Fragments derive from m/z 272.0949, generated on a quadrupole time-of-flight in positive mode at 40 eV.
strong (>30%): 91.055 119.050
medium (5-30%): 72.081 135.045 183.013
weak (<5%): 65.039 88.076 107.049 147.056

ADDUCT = [M+H]+
FORMULA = C12H17NO4S
FRAGMENTS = 183.013 C8H7O3S+; 119.050 C8H7O+; 107.049 C7H7O+; 91.055 C7H7+; 72.081 C4H10N+
SMILES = CCN(CCO)S(=O)(=O)c1ccc2c(c1)CCO2
